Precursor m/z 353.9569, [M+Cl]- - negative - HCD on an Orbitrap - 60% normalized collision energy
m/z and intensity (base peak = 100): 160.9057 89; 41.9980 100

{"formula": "C11H14BrNO3S", "fragments": "41.9980 CNO-", "groups": "amide, alcohol, thiophene, aryl bromide", "smiles": "O=C(NCC1(O)CCOCC1)c1cc(Br)cs1"}
